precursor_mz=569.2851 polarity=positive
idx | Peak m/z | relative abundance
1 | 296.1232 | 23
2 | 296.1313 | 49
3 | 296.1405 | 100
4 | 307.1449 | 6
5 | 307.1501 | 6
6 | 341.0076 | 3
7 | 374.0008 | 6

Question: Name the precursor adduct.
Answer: [2M+Na]+
Question: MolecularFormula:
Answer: C15H19N3O2
Question: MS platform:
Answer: Bruker timsTOF Pro 2
Question: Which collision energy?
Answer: 60 eV
Question: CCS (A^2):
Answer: 231.6
